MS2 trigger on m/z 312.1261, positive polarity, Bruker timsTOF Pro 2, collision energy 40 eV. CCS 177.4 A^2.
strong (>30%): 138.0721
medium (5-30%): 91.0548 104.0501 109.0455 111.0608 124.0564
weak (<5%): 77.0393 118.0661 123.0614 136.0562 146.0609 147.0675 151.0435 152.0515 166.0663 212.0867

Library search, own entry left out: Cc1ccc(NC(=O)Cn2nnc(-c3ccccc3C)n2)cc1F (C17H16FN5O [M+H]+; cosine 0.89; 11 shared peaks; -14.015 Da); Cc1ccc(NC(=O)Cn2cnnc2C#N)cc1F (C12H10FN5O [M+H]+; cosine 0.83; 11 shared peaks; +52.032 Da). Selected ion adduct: [M+H]+. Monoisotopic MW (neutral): 311.1182. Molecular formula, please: C16H14FN5O. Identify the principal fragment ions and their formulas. 138.0721 C8H9FN+, 111.0608 C7H8F+, 109.0455 C7H6F+. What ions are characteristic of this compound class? 109.0455 = fluorobenzyl. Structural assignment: Cc1ccc(F)cc1NC(=O)Cn1nnc(-c2ccccc2)n1.
